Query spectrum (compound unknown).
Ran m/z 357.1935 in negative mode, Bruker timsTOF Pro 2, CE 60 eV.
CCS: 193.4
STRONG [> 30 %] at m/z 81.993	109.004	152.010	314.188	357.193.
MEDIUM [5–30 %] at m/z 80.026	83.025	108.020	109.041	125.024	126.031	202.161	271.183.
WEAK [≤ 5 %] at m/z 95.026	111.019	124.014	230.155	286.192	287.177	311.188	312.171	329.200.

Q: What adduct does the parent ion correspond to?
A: [M-H]-
Q: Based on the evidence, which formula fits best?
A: C19H26N4O3
Q: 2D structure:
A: Nc1c(C(=O)N2CCC3(CC2)C2CC4CC(C2)CC3C4)[nH]c(=O)[nH]c1=O
